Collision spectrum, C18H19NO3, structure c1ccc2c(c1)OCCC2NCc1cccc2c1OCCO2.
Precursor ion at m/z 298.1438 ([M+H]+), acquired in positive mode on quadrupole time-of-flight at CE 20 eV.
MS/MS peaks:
**dominant (over 30%)** 133.066 [C9H9O+], 149.060 [C9H9O2+]
**intermediate (5 to 30%)** 105.071 [C8H9+]
**minor (up to 5%)** 166.087 [C9H12NO2+]
CCS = 242.4
